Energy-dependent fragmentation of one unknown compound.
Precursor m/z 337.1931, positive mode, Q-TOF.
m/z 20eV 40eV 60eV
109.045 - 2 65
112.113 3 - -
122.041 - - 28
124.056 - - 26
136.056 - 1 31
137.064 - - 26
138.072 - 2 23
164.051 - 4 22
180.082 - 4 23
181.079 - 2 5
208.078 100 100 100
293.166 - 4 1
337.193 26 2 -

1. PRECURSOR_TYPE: [M+H]+
2. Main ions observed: 208.078 C11H11FNO2+, 180.082 C10H11FNO+, 164.051 C9H7FNO+, 138.072 C8H9FN+, 137.064 C8H8FN+, 136.056 C8H7FN+, 124.056 C7H7FN+, 122.041 C7H5FN+
3. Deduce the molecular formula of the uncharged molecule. C18H25FN2O3
4. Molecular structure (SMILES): C(O)C(NC(=O)c1ccc(N2CCOCC2)c(F)c1)C1CCCC1
